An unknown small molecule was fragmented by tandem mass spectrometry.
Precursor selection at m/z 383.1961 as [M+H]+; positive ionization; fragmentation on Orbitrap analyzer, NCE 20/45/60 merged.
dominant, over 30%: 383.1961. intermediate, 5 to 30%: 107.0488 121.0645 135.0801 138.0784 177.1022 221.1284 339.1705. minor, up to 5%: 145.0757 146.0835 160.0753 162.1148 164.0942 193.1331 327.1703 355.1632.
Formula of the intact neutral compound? C22H26N2O4
Give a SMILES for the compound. CCOc1ccc(CC(=O)Nc2ccc(N3CCCCC3=O)c(OC)c2)cc1
